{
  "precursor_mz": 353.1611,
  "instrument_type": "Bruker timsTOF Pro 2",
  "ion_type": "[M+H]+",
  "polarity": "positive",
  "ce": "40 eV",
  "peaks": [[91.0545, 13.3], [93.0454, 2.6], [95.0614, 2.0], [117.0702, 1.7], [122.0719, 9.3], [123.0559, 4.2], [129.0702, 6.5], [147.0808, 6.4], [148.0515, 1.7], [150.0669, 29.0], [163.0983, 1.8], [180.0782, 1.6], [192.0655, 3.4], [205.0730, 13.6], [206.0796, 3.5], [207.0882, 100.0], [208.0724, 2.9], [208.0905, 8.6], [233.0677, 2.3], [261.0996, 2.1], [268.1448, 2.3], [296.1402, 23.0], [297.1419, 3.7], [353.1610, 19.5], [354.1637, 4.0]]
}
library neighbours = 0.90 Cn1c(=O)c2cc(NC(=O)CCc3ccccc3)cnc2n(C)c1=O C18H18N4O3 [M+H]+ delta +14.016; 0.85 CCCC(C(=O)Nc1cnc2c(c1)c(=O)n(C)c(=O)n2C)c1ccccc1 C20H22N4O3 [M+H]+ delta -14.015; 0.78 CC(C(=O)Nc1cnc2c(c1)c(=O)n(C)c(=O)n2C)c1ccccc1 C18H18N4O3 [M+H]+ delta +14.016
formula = C19H20N4O3
fragments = 207.0882 C9H11N4O2+; 205.0730 C9H9N4O2+; 150.0669 C7H8N3O+
groups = amide; benzene ring; pyridine; pyrimidine
smiles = Cn1c(=O)c2cc(NC(=O)CCCc3ccccc3)cnc2n(C)c1=O
